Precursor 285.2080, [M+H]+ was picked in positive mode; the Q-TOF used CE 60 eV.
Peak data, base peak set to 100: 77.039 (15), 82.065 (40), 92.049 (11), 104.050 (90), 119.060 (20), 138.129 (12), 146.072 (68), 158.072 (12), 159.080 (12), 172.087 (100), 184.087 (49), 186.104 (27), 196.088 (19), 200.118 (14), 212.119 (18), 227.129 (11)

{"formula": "C17H24N4", "smiles": "CC(C)CN1CCC(c2nc(-c3ccccc3)n[nH]2)CC1"}
